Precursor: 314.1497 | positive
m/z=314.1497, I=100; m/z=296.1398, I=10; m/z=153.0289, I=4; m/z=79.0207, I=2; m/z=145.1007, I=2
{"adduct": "[M+H]+", "neutral_mass": "313.1426", "candidate_formulas": "C17H19N3O3 (-0.7 ppm), C8H21FN7O3P (-1.1 ppm), C14H23ClF3NO (+1.3 ppm), C12H28ClN3S2 (+3.5 ppm); 18 CHNOPSFCl formulas within 5 ppm", "formula": "C17H19N3O3", "smiles": "Cn1nc(C(=O)O)cc1C(=O)N1CCC(Cc2ccccc2)C1", "instrument": "Orbitrap ID-X", "collision_energy": "NCE 20%"}
